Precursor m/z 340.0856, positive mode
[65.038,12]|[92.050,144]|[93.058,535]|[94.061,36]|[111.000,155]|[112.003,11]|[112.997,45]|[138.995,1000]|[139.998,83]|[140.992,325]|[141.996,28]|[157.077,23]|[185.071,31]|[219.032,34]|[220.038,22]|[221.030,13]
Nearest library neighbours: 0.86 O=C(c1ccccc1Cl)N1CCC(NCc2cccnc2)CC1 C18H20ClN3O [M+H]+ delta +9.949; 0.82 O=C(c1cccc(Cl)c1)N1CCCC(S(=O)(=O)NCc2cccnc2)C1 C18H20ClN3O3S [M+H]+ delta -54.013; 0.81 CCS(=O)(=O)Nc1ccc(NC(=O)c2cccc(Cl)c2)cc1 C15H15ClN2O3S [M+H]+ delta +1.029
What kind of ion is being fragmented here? [M+H]+
Which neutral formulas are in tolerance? C18H14ClN3O2 (+2.6 ppm), C15H15ClF5N (-8.8 ppm), C12H19Cl2N3O4 (+9.0 ppm), C8H9F4N9O2 (-9.5 ppm); 91 CHNOPSFCl formulas within 10 ppm
Molecular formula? C18H14ClN3O2
Fragment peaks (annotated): 138.995 C7H4ClO+, 111.000 C6H4Cl+, 93.058 C6H7N+
Can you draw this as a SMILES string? O=C(Nc1ncccc1OCc1ccncc1)c1ccc(Cl)cc1
MS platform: Bruker timsTOF Pro 2
Energy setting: 40 eV
CCS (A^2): 180.6
